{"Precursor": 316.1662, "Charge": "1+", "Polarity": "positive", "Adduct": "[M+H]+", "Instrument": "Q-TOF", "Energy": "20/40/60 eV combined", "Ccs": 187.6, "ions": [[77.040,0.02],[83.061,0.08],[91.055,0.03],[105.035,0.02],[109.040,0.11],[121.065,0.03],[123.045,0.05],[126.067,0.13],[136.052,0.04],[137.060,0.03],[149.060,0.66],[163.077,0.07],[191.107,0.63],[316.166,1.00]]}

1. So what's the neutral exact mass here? 315.1583
2. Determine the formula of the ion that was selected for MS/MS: C17H22N3O3+
3. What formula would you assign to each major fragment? 191.107 C12H15O2+, 149.060 C9H9O2+, 126.067 C5H8N3O+, 109.040 C5H5N2O+, 83.061 C4H7N2+
4. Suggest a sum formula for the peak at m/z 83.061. C4H7N2+
5. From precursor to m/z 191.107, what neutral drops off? C5H7N3O
6. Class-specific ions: 91.055 = benzyl/tropylium, 77.040 = phenyl
7. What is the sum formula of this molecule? C17H21N3O3
8. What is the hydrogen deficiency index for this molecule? 9
9. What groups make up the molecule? amide; benzene ring; pyrazole
10. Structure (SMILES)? C(C)(C)C(NC(=O)c1cn[nH]c1C)c1ccc2c(c1)OCCO2
